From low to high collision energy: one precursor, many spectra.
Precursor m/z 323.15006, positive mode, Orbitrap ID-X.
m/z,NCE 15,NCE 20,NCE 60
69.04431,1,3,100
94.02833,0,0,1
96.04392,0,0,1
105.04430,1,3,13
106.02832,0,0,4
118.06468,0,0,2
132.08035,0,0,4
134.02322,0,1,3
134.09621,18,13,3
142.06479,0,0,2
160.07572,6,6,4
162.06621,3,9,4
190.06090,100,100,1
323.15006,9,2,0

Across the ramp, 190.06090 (C9H8N3O2+) is the base peak at the low end and 69.04431 (C3H5N2+) at the high end.
1. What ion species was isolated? [M+H]+
2. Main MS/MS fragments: 190.06090 C9H8N3O2+, 134.09621 C9H12N+, 105.04430 C6H5N2+, 69.04431 C3H5N2+
3. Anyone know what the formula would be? C18H18N4O2
4. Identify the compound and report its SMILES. Cc1nc(Cn2cccc2C(=O)N2c3ccccc3CC2C)no1
5. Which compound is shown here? 2-METHYL-1-{1-[(5-METHYL-1,2,4-OXADIAZOL-3-YL)METHYL]-1H-PYRROLE-2-CARBONYL}-2,3-DIHYDRO-1H-INDOLE
